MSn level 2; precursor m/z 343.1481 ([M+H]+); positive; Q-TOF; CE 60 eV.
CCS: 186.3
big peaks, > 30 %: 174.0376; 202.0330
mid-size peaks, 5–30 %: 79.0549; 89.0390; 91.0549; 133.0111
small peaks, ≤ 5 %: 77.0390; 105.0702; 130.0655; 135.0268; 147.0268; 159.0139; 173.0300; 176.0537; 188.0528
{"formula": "C19H22N2O2S", "smiles": "Cc1nc(-c2ccc(C(=O)N3CC4CCC3C(CO)C4)cc2)cs1"}
